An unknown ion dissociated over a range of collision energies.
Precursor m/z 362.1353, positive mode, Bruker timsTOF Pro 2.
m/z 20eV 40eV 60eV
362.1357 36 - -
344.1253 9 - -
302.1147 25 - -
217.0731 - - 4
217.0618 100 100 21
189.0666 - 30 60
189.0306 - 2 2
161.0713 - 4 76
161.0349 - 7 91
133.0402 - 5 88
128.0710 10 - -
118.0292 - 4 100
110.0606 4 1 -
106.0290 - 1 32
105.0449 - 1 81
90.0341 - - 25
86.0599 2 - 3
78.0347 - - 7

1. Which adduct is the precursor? [M+H]+
2. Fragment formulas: 302.1147 C15H16N3O4+; 217.0618 C11H9N2O3+; 189.0666 C10H9N2O2+; 161.0713 C9H9N2O+; 161.0349 C8H5N2O2+; 133.0402 C7H5N2O+; 106.0290 C6H4NO+
3. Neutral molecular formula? C17H19N3O6
4. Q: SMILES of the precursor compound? CCn1c(=O)[nH]c2cc(C(=O)N3CCOC(CC(=O)O)C3)ccc2c1=O
5. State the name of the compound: 2-[4-(3-ethyl-2,4-dioxo-1,2,3,4-tetrahydroquinazoline-7-carbonyl)morpholin-2-yl]acetic acid
